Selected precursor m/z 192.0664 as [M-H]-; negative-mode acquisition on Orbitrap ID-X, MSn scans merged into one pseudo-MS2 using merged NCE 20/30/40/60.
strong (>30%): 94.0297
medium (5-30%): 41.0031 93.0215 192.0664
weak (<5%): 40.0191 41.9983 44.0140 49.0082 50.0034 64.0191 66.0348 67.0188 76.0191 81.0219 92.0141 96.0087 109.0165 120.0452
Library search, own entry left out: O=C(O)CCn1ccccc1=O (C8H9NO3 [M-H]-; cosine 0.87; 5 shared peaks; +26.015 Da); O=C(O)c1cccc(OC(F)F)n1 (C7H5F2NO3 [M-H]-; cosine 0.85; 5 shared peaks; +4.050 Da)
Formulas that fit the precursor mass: C8H13F2NS (0.0 ppm), C10H11NO3 (-1.1 ppm), C5H12ClN5O (+3.3 ppm)
Which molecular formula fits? C10H11NO3
What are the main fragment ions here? 94.0297 C5H4NO-, 93.0215 C5H3NO-, 41.0031 C2HO-
2D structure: O=C(O)c1ccnc(OC2CCC2)c1
